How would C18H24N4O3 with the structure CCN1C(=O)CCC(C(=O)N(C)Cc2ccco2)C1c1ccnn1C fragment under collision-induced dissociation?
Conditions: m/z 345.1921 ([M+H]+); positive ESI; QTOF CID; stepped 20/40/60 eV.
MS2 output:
{81.034, 68} "C5H5O+"
{138.103, 10} "C7H12N3+"
{147.056, 38} "C8H7N2O+"
{161.072, 13} "C9H9N2O+"
{163.087, 6} "C9H11N2O+"
{189.067, 48} "C10H9N2O2+"
{232.109, 6} "C12H14N3O2+"
{234.125, 100} "C12H16N3O2+"
{257.093, 8}
{269.093, 21} "C15H13N2O3+"
{300.136, 31} "C16H18N3O3+"
{345.193, 36} "C18H25N4O3+"
Ion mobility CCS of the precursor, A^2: 180.1
